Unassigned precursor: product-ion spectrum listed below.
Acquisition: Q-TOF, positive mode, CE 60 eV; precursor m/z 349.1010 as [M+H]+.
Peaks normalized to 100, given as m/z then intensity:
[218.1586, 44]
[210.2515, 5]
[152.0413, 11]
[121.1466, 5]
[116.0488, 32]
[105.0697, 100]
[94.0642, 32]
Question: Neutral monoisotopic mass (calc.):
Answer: 348.0944
Question: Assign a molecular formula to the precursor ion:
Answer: C17H18FN2O3S+
Question: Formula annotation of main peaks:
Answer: 116.0488 C8H6N+; 94.0642 C6H8N+
Question: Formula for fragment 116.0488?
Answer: C8H6N+
Question: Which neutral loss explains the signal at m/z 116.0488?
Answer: C9H12FNO3S
Question: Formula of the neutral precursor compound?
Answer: C17H17FN2O3S
Question: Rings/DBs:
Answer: 10
Question: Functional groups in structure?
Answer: amide; aniline nitrogen; sulfonamide; benzene ring; aryl fluoride
Question: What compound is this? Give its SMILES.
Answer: Cc1ccc(NC(=O)c2ccccc2F)cc1N1CCCS1(=O)=O
Question: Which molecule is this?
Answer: N-[3-(1,1-dioxo-1lambda6,2-thiazolidin-2-yl)-4-methylphenyl]-2-fluorobenzamide
